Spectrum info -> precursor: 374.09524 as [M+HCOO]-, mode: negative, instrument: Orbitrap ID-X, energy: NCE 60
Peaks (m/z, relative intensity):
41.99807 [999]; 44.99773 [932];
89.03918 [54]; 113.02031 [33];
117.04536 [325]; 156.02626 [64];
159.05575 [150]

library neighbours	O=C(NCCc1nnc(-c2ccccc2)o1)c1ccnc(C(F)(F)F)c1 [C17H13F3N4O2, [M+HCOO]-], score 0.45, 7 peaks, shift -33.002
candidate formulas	C17H13F2N3O2 (-1.7 ppm), C20H12FN3O (+1.8 ppm), C11H18ClF6NO (-3.3 ppm), C13H25Cl2NO2S (-3.9 ppm), C10H18F3N5S2 (+4.5 ppm); 34 CHNOPSFCl formulas within 5 ppm
formula	C17H13F2N3O2
fragments	159.05575 C9H7N2O-, 117.04536 C7H5N2-, 41.99807 CNO-
groups	amide, benzene ring, aryl fluoride
smiles	O=C(NCCc1nnc(-c2ccccc2)o1)c1ccc(F)c(F)c1
